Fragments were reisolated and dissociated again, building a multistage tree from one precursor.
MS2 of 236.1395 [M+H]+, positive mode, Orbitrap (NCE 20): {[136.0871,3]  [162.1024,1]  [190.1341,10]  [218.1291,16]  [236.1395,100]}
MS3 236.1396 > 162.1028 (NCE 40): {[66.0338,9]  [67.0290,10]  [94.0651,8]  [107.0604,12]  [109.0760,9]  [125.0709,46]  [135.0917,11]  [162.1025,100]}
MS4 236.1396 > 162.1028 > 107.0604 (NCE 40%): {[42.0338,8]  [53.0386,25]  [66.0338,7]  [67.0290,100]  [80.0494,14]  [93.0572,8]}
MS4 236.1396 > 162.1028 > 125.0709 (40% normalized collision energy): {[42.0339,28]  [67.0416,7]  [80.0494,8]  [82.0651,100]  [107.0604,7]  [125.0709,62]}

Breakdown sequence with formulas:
C12H18N3O2+ -(C3H6O2)-> C9H12N3+ -(C3H5N)-> C6H7N2+
formula	C12H17N3O2
smiles	C1CN(c2nc(C)cc(C)n2)CCC1C(=O)O
